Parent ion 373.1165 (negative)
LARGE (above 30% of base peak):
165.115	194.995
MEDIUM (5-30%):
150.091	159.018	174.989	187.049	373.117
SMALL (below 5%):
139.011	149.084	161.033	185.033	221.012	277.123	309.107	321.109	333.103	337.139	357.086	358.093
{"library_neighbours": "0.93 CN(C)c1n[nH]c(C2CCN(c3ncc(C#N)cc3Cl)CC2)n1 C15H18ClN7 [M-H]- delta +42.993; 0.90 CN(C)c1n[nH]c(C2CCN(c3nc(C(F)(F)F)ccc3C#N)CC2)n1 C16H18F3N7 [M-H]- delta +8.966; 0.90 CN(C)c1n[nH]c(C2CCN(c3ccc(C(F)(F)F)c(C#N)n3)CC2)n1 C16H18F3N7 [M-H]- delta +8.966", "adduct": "[M-H]-", "neutral_mass": "374.1234", "candidate_formulas": "C15H18ClF3N6 (+1.1 ppm), C17H26O5S2 (+4.3 ppm), C13H22F3N2O5P (+5.2 ppm); 113 CHNOPSFCl formulas within 10 ppm", "formula": "C15H18ClF3N6", "precursor_ion": "C15H17ClF3N6-", "smiles": "CN(C)c1n[nH]c(C2CCN(c3ncc(C(F)(F)F)cc3Cl)CC2)n1", "instrument": "Bruker timsTOF Pro 2", "collision_energy": "40 eV", "ccs": "189.3"}
